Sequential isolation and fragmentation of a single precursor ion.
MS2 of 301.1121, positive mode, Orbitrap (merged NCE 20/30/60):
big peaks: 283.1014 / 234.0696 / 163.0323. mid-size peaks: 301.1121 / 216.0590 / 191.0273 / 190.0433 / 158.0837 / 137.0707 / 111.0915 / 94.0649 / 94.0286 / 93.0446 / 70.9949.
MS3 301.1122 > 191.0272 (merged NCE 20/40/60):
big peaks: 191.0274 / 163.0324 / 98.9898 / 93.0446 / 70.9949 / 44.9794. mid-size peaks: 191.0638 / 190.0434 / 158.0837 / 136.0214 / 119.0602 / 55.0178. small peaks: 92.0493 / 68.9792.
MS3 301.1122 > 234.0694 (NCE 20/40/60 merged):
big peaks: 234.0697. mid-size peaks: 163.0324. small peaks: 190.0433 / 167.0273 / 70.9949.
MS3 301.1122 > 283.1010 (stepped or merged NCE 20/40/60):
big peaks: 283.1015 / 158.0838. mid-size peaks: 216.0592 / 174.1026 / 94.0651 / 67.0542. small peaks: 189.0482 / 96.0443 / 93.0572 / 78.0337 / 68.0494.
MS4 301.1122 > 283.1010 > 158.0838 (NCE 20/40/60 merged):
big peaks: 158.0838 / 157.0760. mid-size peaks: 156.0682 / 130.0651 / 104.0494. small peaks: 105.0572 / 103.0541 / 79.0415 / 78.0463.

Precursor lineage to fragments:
C15H17N4OS+ -(C6H10N2)-> C9H7N2OS+
C15H17N4OS+ -(C4H5N)-> C11H12N3OS+
C15H17N4OS+ -(H2O)-> C15H15N4S+
- Which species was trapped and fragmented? [M+H]+
- Formula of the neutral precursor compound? C15H16N4OS
- Structural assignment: N(CCn1cccc1)C(=O)Cc1csc(-n2cccc2)n1
